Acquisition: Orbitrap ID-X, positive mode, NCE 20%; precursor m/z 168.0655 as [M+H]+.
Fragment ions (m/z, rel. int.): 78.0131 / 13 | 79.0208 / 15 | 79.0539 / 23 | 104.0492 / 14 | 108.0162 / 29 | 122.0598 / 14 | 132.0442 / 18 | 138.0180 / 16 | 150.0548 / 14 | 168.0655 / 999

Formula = C8H9NO3
Rdbe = 5
Smiles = CCc1cc(C(=O)O)cc(=O)[nH]1
